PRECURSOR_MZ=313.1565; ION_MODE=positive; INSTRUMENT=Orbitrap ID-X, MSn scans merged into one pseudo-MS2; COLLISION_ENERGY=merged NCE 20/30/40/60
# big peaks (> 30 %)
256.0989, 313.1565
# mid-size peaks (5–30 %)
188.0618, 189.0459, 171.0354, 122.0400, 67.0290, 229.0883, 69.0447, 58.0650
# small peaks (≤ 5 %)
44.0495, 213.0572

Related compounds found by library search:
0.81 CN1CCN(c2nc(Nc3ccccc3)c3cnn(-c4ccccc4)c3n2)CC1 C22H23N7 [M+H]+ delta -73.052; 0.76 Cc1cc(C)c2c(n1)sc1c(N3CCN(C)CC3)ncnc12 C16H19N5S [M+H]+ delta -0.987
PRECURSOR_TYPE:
[M+H]+
MONOISOTOPIC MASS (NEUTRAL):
312.1499
Deduce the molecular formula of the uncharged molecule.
C16H17FN6
Deduced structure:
c1cc(F)ccc1-c1nc(N2CCN(C)CC2)nc(N)c1C#N
